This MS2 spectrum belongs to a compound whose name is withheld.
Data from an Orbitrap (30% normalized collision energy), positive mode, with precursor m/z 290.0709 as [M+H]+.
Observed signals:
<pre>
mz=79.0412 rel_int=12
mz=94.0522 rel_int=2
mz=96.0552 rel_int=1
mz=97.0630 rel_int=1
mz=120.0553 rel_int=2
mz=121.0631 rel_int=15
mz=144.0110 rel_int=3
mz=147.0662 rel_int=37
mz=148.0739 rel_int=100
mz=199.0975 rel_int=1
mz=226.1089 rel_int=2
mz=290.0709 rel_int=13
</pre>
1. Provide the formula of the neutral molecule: C12H11N5O2S
2. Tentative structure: Cc1cnn2cc(NS(=O)(=O)c3cccnc3)cnc12
